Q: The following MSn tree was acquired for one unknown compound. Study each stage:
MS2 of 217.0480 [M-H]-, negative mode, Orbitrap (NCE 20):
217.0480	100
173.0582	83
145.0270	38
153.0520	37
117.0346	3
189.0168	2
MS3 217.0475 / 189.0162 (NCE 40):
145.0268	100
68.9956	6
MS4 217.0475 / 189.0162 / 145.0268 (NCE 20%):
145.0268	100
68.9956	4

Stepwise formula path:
C10H8F3O2-, minus C2H4 gives C8H4F3O2-, minus CO2 gives C7H4F3-
Formula	C10H9F3O2
Smiles	O=C(O)CCc1ccc(C(F)(F)F)cc1
